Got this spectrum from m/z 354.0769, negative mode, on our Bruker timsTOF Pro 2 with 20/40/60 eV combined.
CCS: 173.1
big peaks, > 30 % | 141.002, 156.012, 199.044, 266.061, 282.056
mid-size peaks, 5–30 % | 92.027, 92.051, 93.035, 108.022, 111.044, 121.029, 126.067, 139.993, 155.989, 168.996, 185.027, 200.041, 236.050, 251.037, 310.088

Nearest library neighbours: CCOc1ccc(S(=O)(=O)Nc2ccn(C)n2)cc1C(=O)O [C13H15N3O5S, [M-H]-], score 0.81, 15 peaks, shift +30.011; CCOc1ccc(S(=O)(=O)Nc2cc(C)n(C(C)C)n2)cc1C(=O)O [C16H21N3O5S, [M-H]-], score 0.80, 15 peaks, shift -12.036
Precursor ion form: [M-H]-
Mass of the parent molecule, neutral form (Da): 355.0838
Formula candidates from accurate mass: C14H17N3O6S (+1.0 ppm), C10H20ClF2NO8 (-1.1 ppm), C15H19ClN3O3P (-3.0 ppm), C15H18NO7P (+5.9 ppm), C9H21Cl2F2N5OS (+8.4 ppm); 114 CHNOPSFCl formulas within 10 ppm
Elemental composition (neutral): C14H17N3O6S
Write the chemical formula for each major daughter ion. 282.056 C11H12N3O4S-, 266.061 C11H12N3O3S-, 156.012 C6H6NO2S-, 141.002 C6H5O2S-, 139.993 C4H2N3OS-
What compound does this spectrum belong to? 2-ethoxy-5-[(5-methoxy-1-methyl-1H-pyrazol-3-yl)sulfamoyl]benzoic acid
Report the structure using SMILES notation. CCOc1ccc(S(=O)(=O)Nc2cc(OC)n(C)n2)cc1C(=O)O
